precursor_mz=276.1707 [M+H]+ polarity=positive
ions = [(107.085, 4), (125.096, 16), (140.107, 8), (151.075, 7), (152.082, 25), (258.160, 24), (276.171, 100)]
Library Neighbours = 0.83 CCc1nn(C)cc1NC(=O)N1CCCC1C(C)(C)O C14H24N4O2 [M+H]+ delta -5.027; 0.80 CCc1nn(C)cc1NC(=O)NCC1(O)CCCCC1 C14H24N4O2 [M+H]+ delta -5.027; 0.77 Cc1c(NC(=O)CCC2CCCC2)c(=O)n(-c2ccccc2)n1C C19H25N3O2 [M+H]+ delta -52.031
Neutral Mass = 275.1634
Formula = C15H21N3O2
Precursor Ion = C15H22N3O2+
Fragments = 258.160 C15H20N3O+, 152.082 C7H10N3O+, 125.096 C8H13O+
Smiles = CCc1[nH]nc(NC(=O)c2cc(C(C)C)oc2C)c1C
Instrument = Orbitrap ID-X
Collision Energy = NCE 20%
